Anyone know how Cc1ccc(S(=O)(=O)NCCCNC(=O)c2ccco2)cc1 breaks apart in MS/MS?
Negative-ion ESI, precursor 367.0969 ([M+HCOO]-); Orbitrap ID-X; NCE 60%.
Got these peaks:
Large [above 30% of base peak]: 41.9980 [CNO-]	170.0272 [C7H8NO2S-] | Medium [5-30%]: 67.0182 [C4H3O-]	106.0655 [C7H8N-]	155.0162 [C7H7O2S-]	196.0426 [C9H10NO2S-]
